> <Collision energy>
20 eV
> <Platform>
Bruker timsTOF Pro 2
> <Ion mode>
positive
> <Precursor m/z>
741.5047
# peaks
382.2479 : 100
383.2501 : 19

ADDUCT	[2M+Na]+
NEUTRAL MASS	359.2573
FORMULA	C21H33N3O2
RDBE	7
